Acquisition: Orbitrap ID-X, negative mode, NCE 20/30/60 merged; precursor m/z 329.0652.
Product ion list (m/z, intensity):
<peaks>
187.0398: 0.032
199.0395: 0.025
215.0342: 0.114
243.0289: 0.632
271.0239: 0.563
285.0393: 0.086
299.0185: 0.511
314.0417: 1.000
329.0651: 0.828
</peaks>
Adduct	[M-H]-
Neutral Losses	CH3 (a methyl radical) to 314.0417
Formula	C17H14O7
Groups	ketone; phenol; methoxy; benzene ring
Name	Aurantio-obtusin
Smiles	COc1c(O)cc2c(c1O)C(=O)c1c(cc(C)c(O)c1OC)C2=O
